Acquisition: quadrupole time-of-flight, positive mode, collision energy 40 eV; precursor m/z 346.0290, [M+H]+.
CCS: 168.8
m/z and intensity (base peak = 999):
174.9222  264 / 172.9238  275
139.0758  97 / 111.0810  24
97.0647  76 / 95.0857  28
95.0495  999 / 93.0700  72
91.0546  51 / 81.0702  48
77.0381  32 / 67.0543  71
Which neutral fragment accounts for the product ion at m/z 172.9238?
C8H15NO3
Q: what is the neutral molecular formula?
C13H16BrNO5
List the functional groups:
carboxylic acid, amide, furan, aryl bromide
Elucidated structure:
C1COCCC1C(CNC(=O)c1ccc(Br)o1)C(=O)O
